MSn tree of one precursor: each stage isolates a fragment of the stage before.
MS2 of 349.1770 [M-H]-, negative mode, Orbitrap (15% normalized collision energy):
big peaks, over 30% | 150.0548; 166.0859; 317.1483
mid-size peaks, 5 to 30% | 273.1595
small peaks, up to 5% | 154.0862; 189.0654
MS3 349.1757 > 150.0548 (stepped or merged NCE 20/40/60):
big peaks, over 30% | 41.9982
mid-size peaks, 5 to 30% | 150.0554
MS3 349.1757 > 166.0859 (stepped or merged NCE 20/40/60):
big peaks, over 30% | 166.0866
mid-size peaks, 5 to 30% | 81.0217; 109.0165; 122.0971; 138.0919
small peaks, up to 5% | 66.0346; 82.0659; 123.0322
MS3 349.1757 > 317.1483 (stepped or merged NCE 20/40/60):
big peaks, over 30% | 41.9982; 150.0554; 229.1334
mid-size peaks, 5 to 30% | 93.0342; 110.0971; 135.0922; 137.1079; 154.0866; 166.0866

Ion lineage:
C18H25N2O5- -(CH4O)-> C17H21N2O4-
1. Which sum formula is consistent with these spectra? C18H26N2O5
2. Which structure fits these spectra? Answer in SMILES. COC(=O)C(CC(C)C)NC(=O)CCNC(=O)c1ccc(OC)cc1
